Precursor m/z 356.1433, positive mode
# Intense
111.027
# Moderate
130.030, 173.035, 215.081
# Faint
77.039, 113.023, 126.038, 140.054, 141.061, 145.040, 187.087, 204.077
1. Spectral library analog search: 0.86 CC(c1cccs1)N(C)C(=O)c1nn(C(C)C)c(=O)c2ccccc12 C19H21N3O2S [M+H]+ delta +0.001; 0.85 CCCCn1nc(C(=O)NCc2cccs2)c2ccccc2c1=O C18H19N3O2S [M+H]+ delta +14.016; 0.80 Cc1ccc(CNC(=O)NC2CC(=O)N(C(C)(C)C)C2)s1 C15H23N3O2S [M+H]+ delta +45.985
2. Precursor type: [M+H]+
3. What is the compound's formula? C19H21N3O2S
4. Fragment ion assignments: 215.081 C12H11N2O2+, 173.035 C9H5N2O2+, 130.030 C8H4NO+, 126.038 C6H8NS+, 111.027 C6H7S+
5. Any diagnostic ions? 77.039 = phenyl
6. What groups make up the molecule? amide, benzene ring, thiophene
7. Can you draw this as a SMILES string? CCCn1nc(C(=O)N(C)Cc2sccc2C)c2ccccc2c1=O
8. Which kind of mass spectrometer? Bruker timsTOF Pro 2
9. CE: 40 eV
10. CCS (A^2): 178.5
